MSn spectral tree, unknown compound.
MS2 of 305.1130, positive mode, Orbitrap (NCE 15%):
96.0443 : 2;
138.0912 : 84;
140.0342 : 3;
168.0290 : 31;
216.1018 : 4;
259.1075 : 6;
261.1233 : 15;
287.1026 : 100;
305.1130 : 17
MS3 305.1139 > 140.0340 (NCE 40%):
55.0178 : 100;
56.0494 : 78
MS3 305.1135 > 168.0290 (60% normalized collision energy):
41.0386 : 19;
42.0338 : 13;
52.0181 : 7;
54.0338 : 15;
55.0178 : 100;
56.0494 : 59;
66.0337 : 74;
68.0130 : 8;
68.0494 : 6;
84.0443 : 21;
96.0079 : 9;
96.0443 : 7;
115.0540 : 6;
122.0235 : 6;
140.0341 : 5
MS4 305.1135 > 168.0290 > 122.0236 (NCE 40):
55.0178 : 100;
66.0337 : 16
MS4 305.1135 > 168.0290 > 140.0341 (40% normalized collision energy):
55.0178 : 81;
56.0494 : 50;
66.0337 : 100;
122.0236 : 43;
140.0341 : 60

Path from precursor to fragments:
C15H17N2O5+ -(C9H11NO2)-> C6H6NO3+
C15H17N2O5+ -(C8H11NO)-> C7H6NO4+ -(CH2O2)-> C6H4NO2+
C15H17N2O5+ -(C8H11NO)-> C7H6NO4+ -(CO)-> C6H6NO3+
Adduct	[M+H]+
Formula	C15H16N2O5
Smiles	C(C)Oc1ccc(NC(=O)CCc2ocnc2C(=O)O)cc1
